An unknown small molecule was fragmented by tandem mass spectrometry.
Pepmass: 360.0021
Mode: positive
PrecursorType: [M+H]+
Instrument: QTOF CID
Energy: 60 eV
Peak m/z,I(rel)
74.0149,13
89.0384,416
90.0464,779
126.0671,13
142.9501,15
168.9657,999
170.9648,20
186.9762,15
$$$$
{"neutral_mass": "358.9939", "precursor_ion": "C12H15BrN3O3S+", "fragments": "168.9657 C7H6Br+; 90.0464 C7H6+; 89.0384 C7H5+", "formula": "C12H14BrN3O3S", "smiles": "Cc1noc(CN(C)S(=O)(=O)c2cc(Br)ccc2C)n1", "name": "5-bromo-N,2-dimethyl-N-[(3-methyl-1,2,4-oxadiazol-5-yl)methyl]benzene-1-sulfonamide"}
